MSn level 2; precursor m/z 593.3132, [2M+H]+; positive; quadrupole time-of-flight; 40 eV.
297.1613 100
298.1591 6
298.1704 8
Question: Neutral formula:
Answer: C18H20N2O2
